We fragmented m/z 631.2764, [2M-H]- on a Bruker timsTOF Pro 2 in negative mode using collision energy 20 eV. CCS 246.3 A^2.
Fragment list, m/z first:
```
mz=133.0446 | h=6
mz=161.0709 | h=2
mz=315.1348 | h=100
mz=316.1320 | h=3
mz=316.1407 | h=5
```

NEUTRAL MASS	316.1423
PRECURSOR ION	C34H39N4O8-
FRAGMENTS	315.1348 C17H19N2O4-
FORMULA	C17H20N2O4
RDBE	9
GROUPS	carboxylic acid; amide; nitrile; benzene ring
SMILES	CCOc1ccc(C#N)cc1NC(=O)CC1(C(=O)O)CCCC1
